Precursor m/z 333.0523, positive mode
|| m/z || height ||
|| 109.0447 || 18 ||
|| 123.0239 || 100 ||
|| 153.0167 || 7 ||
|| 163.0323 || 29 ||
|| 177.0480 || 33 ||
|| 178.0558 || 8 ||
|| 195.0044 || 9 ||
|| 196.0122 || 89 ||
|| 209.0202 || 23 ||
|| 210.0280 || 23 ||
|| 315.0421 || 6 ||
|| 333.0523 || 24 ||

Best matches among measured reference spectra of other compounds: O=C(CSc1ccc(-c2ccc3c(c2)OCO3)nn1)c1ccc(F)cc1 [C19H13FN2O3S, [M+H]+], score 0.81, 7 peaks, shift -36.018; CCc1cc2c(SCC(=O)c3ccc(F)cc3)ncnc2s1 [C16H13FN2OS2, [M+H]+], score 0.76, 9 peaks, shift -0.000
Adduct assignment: [M+H]+
Neutral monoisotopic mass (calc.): 332.0453
Assigned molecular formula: C16H13FN2OS2
Formula, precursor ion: C16H14FN2OS2+
Double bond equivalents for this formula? 11
Identify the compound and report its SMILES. Cc1sc2ncnc(SCC(=O)c3ccccc3F)c2c1C
Instrument: Orbitrap ID-X
Which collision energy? NCE 45%
